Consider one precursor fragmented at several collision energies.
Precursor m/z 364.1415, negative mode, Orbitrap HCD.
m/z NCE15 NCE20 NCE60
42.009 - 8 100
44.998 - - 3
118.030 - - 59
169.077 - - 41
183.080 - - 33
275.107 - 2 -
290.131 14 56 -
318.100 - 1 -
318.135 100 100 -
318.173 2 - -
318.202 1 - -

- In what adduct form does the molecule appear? [M+HCOO]-
- What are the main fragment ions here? 318.135 C18H16N5O-
- what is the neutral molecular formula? C18H17N5O
- Tentative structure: COc1ccc(-n2nnnc2-c2c[nH]c3c(C)c(C)ccc23)cc1
- Identified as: 3-[1-(4-methoxyphenyl)-1H-tetraazol-5-yl]-6,7-dimethyl-1H-indole
